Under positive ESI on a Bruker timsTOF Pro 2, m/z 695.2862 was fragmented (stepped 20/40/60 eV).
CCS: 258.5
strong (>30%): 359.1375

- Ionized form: [2M+Na]+
- Determine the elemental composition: C20H20N2O3
- Write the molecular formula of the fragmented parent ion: C40H40N4NaO6+
- Interpreted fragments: 359.1375 C20H20N2NaO3+
